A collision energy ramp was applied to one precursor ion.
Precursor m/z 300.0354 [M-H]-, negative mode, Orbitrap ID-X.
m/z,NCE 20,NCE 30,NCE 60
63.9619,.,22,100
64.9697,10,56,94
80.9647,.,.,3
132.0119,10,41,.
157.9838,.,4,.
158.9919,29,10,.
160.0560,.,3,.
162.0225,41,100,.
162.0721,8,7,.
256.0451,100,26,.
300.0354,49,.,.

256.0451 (C11H11FNO3S-) rules the low-energy spectrum, and 63.9619 (O2S-) rules the high-energy one.
{"fragments": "256.0451 C11H11FNO3S-, 162.0225 C5H8NO3S-, 158.9919 C6H4FO2S-, 132.0119 C4H6NO2S-, 64.9697 HO2S-, 63.9619 O2S-", "formula": "C12H12FNO5S", "smiles": "O=C(O)c1cc(F)cc(S(=O)(=O)N2CCOC3CC32)c1"}
